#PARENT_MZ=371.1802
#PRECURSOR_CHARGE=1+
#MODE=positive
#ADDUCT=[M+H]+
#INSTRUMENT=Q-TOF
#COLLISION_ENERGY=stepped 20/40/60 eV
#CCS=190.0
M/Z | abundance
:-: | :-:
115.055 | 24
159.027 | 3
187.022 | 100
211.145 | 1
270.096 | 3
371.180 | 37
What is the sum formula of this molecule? C21H26N2O2S. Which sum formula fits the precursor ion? C21H27N2O2S+. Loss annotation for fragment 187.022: C10H20N2O. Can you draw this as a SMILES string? CC1CN(C2CCN(C(=O)c3ccc(-c4ccccc4)s3)CC2)CCO1.
